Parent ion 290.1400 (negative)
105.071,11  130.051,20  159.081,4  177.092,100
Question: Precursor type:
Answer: [M-H]-
Question: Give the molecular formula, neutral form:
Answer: C16H21NO4
Question: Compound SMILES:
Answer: C(CCC(=O)N1CCOCC1C(=O)O)c1ccc(C)cc1
Question: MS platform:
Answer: Bruker timsTOF Pro 2
Question: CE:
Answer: 40 eV
Question: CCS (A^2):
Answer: 174.1
